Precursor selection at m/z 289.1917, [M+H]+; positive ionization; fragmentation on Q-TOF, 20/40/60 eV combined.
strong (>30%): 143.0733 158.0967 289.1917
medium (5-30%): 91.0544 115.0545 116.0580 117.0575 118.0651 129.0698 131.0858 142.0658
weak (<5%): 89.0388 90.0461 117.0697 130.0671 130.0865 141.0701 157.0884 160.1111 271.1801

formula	C17H24N2O2
smiles	COC1CC(CO)N(Cc2ccccc2C(C)(C)C#N)C1
